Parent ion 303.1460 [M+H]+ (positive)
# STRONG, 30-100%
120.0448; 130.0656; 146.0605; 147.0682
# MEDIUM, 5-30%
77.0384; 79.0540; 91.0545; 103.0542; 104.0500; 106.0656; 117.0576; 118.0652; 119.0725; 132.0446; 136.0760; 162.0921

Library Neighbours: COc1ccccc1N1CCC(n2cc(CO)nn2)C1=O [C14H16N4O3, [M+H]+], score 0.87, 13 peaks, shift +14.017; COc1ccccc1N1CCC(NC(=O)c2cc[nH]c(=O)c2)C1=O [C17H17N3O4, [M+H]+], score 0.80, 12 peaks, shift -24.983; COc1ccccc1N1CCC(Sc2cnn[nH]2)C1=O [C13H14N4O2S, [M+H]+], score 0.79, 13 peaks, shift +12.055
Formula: C15H18N4O3
Precursor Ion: C15H19N4O3+
Fragments: 147.0682 C7H7N4+; 146.0605 C9H8NO+; 130.0656 C9H8N+; 120.0448 C7H6NO+; 118.0652 C8H8N+
Groups: lactam; alcohol; methoxy; benzene ring
Smiles: c1(CCO)cn(C2CCN(c3ccccc3OC)C2=O)nn1
Instrument: Bruker timsTOF Pro 2
Collision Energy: 60 eV
Ccs: 173.8
